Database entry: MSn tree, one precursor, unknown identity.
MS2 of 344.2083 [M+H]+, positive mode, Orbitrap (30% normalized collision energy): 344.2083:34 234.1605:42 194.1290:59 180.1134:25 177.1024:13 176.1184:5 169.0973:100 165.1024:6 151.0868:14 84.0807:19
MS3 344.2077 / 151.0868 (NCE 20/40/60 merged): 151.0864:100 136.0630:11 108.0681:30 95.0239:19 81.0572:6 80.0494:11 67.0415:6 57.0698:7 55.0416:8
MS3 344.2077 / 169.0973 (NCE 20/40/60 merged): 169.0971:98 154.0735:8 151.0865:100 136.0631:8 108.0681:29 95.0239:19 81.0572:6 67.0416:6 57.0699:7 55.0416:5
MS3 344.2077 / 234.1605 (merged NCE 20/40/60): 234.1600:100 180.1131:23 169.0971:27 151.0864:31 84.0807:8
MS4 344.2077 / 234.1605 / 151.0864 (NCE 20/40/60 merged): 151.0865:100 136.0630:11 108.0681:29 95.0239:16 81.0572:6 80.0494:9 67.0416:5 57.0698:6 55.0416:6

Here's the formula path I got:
C18H26N5O2+, minus C10H15N3O gives C8H11N2O+
C18H26N5O2+, minus C5H6N2O gives C13H20N3O+, minus C5H9N gives C8H11N2O+
FORMULA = C18H25N5O2
SMILES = Cc1ccc(OCC2CCN(C(=O)c3cc(C(C)(C)C)[nH]n3)C2)nn1
